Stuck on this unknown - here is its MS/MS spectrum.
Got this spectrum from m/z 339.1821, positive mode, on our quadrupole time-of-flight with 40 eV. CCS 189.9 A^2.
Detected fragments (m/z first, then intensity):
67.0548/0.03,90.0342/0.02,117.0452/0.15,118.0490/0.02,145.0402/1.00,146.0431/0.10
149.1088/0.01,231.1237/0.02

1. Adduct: [M+H]+
2. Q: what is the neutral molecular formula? C19H22N4O2
3. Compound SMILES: O=C(CC1C=CCC1)N1CCN(C(=O)c2ccc3[nH]cnc3c2)CC1
